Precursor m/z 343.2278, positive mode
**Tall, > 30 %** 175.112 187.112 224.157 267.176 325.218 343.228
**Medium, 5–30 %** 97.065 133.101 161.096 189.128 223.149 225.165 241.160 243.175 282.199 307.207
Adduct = [M+H]+
Neutral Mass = 342.2195
Formula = C22H30O3
Fragments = 325.218 C22H29O2+, 282.199 C20H26O+, 267.176 C19H23O+, 224.157 C17H20+, 189.128 C13H17O+, 187.112 C13H15O+, 175.112 C12H15O+, 97.065 C6H9O+
Rdbe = 8
Class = Pregnane steroids
Smiles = CC(=O)C1(O)CCC2C3C=C(C)C4=CC(=O)CCC4(C)C3CCC21C
Name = megestrol
Instrument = Orbitrap ID-X
Collision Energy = NCE 30
